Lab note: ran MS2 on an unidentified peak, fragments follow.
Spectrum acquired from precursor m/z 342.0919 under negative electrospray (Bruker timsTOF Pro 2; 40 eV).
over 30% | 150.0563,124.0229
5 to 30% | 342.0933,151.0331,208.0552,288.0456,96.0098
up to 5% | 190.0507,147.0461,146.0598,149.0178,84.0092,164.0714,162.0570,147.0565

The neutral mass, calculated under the [M-H]- assumption, is 342.0919 + 1.0073 = 343.0992 Da.
Taking C17H17N3O3S from the 75 candidates at 10 ppm (+0.3 ppm error, RDBE 11).
Assign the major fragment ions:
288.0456 C13H10N3O3S-, loss of C4H6
208.0552 C9H10N3OS-, loss of C8H6O2
151.0331 C7H7N2S-, loss of C10H9NO3
150.0563 C8H8NO2-, loss of C9H8N2OS
124.0229 C6H6NS-, loss of C11H10N2O3
Cleavage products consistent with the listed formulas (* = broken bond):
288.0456 *C1C(=O)N(CC(=O)Nc2sc(C)c(C)c2C#N)C(=O)C1*
208.0552 *N(*)CC(=O)Nc1sc(C)c(C)c1C#N
151.0331 *Nc1sc(C)c(C)c1C#N
150.0563 *N1C(=O)C2CC=CCC2C1=O
The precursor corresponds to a C17H17N3O3S species with structure Cc1sc(NC(=O)CN2C(=O)C3CC=CCC3C2=O)c(C#N)c1C.
